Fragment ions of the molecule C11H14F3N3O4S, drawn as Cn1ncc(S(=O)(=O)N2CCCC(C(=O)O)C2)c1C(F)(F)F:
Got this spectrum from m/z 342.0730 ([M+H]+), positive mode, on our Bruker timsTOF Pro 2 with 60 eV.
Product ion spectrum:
-----
68.994 (int. 20)
109.015 (int. 5)
110.022 (int. 100)
149.028 (int. 5)
149.033 (int. 15)
197.003 (int. 6)
212.995 (int. 10)
212.999 (int. 8)
-----
